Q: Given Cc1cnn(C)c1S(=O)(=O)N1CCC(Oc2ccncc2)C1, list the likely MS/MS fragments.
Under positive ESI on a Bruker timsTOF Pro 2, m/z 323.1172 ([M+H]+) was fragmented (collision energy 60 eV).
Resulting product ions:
30-100% | 96.045 [C5H6NO+]
5-30% | 68.050 [C4H6N+]	83.061 [C4H7N2+]	111.056
0-5% | 78.034 [C5H4N+]
Ion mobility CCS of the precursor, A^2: 174.0
